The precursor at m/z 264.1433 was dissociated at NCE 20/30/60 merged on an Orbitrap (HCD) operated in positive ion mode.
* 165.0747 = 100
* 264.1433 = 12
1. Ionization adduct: [M+Na]+
2. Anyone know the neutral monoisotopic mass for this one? 241.1539
3. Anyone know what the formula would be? C10H19N5O2
4. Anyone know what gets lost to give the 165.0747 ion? C5H9NO
5. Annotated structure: CC(C)c1nn(C(=O)NC(C)(C)C)c(=O)n1N
6. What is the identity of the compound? Amicarbazone
